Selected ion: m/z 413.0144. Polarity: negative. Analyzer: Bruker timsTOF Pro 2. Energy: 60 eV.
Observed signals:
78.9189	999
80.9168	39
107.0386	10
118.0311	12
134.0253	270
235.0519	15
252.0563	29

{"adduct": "[M-H]-", "formula": "C19H15BrN2O4", "smiles": "c1cc(C(=O)Nc2ccccc2OC)ccc1NC(=O)c1ccc(Br)o1"}
